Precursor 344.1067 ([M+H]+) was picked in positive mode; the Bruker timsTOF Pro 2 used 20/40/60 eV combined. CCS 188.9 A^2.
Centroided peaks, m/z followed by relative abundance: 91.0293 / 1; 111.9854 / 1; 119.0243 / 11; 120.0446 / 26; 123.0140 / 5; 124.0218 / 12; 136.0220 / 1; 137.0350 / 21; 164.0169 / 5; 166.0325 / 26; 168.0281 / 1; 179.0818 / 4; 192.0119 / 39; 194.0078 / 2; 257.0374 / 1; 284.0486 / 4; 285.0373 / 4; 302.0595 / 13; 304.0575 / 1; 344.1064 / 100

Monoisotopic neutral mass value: 343.0991. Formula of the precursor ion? C17H18N3O3S+. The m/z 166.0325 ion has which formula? C8H8NOS+. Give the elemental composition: C17H17N3O3S. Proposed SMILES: CCCn1cc(NC(=O)c2csc(-c3ccc(C)o3)n2)ccc1=O.
